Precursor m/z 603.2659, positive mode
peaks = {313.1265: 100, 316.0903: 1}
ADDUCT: [2M+Na]+
NEUTRAL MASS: 290.1379
FORMULA: C14H18N4O3
INSTRUMENT: Bruker timsTOF Pro 2
COLLISION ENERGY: 40 eV
CCS: 222.6
